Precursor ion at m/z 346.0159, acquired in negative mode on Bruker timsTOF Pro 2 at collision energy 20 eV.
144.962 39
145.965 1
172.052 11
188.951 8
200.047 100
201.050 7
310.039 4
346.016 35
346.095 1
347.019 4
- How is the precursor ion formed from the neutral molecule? [M-H]-
- Formulas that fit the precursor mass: C13H14ClNO6S (+0.4 ppm), C16H11Cl2N3O2 (+1.0 ppm), C9H16Cl2FN5S2 (+6.8 ppm), C19H7ClFN3O (-8.6 ppm); 121 CHNOPSFCl formulas within 10 ppm
- Molecular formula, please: C16H11Cl2N3O2
- Major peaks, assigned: 200.047 C10H6N3O2-, 172.052 C9H6N3O-, 144.962 C6H3Cl2-
- Inferred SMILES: Nc1nc(COC(=O)c2c(Cl)cccc2Cl)nc2ccccc12
